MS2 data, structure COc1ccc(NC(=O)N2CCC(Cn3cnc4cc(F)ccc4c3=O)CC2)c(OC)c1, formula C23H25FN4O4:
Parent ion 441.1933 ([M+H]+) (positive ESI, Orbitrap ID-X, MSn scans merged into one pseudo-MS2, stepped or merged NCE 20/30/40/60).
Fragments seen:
53.0386 <5> (C4H5+), 67.0542 <7> (C5H7+), 79.0542 <18> (C6H7+), 81.0698 <22> (C6H9+), 82.0651 <14> (C5H8N+), 95.0491 <8> (C6H7O+), 98.0963 <39> (C6H12N+), 100.0181 <14> (C7H2N+), 110.0400 <4>, 124.0756 <7> (C7H10NO+), 147.0352 <52> (C8H4FN2+), 148.0192 <12> (C8H3FNO+), 148.0305 <7>, 165.0459 <24> (C8H6FN2O+), 177.0460 <27> (C9H6FN2O+), 195.0565 <6>, 245.1086 <4> (C14H14FN2O+), 262.1350 <22> (C14H17FN3O+), 288.1145 <100> (C15H15FN3O2+), 441.1933 <24> (C23H26FN4O4+)
